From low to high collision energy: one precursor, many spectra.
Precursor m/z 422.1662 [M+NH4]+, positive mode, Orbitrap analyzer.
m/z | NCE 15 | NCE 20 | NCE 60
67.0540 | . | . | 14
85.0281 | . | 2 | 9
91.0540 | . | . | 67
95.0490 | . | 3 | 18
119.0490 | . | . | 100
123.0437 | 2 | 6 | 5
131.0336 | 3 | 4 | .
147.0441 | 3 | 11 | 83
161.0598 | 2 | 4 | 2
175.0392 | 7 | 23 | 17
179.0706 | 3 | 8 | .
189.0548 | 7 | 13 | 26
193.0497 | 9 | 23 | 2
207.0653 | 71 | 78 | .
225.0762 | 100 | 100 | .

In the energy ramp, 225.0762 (C11H13O5+) starts as the base peak and 119.0490 (C8H7O+) ends as it.
1. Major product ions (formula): 225.0762 C11H13O5+; 207.0653 C11H11O4+; 193.0497 C10H9O4+; 189.0548 C11H9O3+; 175.0392 C10H7O3+; 147.0441 C9H7O2+; 119.0490 C8H7O+; 95.0490 C6H7O+
2. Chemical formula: C17H24O11
3. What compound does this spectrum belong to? Gardenoside
4. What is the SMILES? COC(=O)C1=COC(OC2OC(CO)C(O)C(O)C2O)C2C1C=CC2(O)CO
5. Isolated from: Gardenia jasminoides, Galium mollugo, Catunaregam nilotica, Tocoyena formosa and 3 more
